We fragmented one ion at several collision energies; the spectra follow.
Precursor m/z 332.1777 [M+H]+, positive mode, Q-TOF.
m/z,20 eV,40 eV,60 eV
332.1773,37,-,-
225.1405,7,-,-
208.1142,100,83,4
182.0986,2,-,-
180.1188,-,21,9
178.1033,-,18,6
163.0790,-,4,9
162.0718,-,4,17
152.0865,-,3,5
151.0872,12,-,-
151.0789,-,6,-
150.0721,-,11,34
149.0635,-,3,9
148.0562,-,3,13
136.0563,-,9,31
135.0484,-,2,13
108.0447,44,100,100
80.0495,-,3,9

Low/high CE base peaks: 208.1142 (C12H15FNO+) / 108.0447 (C6H6NO+).
1. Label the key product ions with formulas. 208.1142 C12H15FNO+; 180.1188 C11H15FN+; 178.1033 C11H13FN+; 162.0718 C10H9FN+; 150.0721 C9H9FN+; 148.0562 C9H7FN+; 136.0563 C8H7FN+; 135.0484 C8H6FN+
2. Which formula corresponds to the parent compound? C18H22FN3O2
3. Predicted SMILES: [nH]1ccc(C(=O)NC(C)c2cc(F)ccc2N2CCOCC2)c1C
4. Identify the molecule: N-{1-[5-fluoro-2-(morpholin-4-yl)phenyl]ethyl}-2-methyl-1H-pyrrole-3-carboxamide
